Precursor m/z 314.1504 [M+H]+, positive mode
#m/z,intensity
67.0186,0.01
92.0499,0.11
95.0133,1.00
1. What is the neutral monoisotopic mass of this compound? 313.1426
2. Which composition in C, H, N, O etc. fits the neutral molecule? C17H19N3O3
3. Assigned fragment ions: 95.0133 C5H3O2+; 92.0499 C6H6N+
4. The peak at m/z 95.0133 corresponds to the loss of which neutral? C12H17N3O
5. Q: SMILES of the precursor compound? C1CN(C(=O)c2ccoc2)CCC1NC(=O)c1cccc(C)n1
6. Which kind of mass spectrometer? Bruker timsTOF Pro 2
7. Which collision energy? 60 eV
8. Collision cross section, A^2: 171.0
